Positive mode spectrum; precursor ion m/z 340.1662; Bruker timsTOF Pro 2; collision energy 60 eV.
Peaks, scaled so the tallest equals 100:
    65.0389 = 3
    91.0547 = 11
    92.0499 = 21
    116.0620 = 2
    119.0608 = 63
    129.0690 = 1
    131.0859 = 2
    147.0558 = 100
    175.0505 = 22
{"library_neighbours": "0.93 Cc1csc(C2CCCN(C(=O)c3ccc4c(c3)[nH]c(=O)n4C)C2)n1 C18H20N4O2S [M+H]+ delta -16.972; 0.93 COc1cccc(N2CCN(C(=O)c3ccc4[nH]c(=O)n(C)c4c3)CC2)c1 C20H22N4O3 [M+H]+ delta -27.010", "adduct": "[M+H]+", "formula": "C19H21N3O3", "precursor_ion": "C19H22N3O3+", "fragments": "175.0505 C9H7N2O2+, 147.0558 C8H7N2O+, 119.0608 C7H7N2+", "name": "N-(3-hydroxy-4-phenylbutan-2-yl)-3-methyl-2-oxo-2,3-dihydro-1H-1,3-benzodiazole-5-carboxamide", "smiles": "CC(NC(=O)c1ccc2[nH]c(=O)n(C)c2c1)C(O)Cc1ccccc1"}
